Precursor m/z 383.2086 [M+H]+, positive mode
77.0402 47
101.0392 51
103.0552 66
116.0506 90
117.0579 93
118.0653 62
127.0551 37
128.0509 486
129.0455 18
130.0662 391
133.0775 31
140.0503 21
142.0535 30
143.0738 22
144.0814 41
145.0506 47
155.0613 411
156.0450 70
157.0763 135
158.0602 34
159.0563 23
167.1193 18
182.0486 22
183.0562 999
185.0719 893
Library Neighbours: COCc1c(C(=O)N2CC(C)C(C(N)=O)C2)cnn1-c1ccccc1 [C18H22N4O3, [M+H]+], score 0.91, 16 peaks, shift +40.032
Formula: C21H26N4O3
Fragments: 185.0719 C11H9N2O+, 183.0562 C11H7N2O+, 157.0763 C10H9N2+, 156.0450 C10H6NO+, 155.0613 C10H7N2+, 128.0509 C9H6N+, 117.0579 C8H7N+, 103.0552 C8H7+
Smiles: c1cccc(-n2ncc(C(=O)N3CCC4(CCN(C)C4=O)CC3)c2COC)c1
Instrument: Bruker timsTOF Pro 2
Collision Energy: 60 eV
Ccs: 192.6
